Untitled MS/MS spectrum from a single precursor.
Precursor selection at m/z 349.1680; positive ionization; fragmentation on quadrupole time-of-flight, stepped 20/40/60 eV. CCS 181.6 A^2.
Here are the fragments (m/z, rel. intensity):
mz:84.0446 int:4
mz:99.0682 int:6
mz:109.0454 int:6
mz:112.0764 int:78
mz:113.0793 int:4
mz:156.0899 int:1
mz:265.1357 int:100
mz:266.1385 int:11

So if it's [M+H]+, the molecule itself is 349.1680 - 1.0073 = 348.1607 Da.
Of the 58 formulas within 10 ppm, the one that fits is C17H21FN4O3 (+2.7 ppm, RDBE 9).
Major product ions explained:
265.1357 C14H18FN2O2+, loss of C3H4N2O
112.0764 C6H10NO+, loss of C11H12FN3O2
109.0454 C7H6F+, loss of C10H16N4O3; fluorobenzyl
84.0446 C4H6NO+, loss of C13H16FN3O2
Possible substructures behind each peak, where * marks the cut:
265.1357 *C1C(C)OCCN1CC(=O)NCc1ccc(F)cc1
112.0764 *CN1CCOC(C)C1*
109.0454 *Cc1ccc(F)cc1
Everything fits c1cc(F)ccc1CNC(=O)CN1CCOC(C)C1c1nc(C)no1, a C17H21FN4O3 molecule.
